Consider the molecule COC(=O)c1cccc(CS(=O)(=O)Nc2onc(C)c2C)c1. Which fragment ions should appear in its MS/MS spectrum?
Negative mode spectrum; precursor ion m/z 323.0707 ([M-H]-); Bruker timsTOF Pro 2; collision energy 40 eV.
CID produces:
63.9629:21[O2S-] 78.9736:368[HNO2S-] 79.9571:32[O3S-] 95.0247:60[C4H3N2O-] 109.0404:193[C5H5N2O-] 110.0487:999[C5H6N2O-] 132.9837:24 134.0367:103[C8H6O2-] 135.0448:114[C8H7O2-] 146.9995:31 149.0614:113[C9H9O2-] 179.0347:41 228.0338:281[C9H10NO4S-] 296.0601:67
CCS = 173.9
